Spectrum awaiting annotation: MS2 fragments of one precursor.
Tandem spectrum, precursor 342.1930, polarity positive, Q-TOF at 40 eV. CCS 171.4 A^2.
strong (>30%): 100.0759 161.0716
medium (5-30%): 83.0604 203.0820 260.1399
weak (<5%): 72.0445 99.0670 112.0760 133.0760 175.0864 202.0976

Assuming [M+H]+, what neutral mass results? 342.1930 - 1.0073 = 341.1857 Da.
Formula: C18H23N5O2, +1.6 ppm, RDBE 10 (one of 32 candidates at 10 ppm).
Working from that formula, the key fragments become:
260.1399 C14H18N3O2+, loss of C4H6N2
203.0820 C11H11N2O2+, loss of C7H13N3
161.0716 C9H9N2O+, loss of C9H15N3O
100.0759 C5H10NO+, loss of C13H14N4O
83.0604 C4H7N2+, loss of C14H17N3O2
Annotation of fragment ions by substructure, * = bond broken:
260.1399 *CCCNC(=O)CCc1c(C)[nH]c(=O)c(C#N)c1C
203.0820 *C(=O)CCc1c(C)[nH]c(=O)c(C#N)c1C
161.0716 *Cc1c(C)[nH]c(=O)c(C#N)c1C
83.0604 *n1ccnc1C
The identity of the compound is Cc1[nH]c(=O)c(C#N)c(C)c1CCC(=O)NCCCn1ccnc1C, formula C18H23N5O2.
